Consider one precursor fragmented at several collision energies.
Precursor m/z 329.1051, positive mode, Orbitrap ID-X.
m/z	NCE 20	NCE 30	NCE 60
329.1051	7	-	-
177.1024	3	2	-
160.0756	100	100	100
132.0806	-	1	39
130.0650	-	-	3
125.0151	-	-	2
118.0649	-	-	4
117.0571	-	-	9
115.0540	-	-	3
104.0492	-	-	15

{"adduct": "[M+H]+", "formula": "C18H17ClN2O2", "smiles": "O=C(Cc1ccc(Cl)cc1)NC1CC(=O)N(c2ccccc2)C1"}
